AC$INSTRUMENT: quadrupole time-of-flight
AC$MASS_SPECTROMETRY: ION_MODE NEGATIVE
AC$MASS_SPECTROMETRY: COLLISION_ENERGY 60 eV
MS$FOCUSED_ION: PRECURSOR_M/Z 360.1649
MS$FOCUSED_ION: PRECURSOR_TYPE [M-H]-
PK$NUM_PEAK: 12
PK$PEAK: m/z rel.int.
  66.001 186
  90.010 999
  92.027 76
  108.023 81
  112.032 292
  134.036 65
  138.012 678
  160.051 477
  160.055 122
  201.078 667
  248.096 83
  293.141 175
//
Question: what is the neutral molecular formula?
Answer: C18H21F2N5O
Question: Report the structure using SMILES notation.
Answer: O=C(Nc1cnn(C(F)F)c1)N1CC2CN(Cc3ccccc3)CC2C1
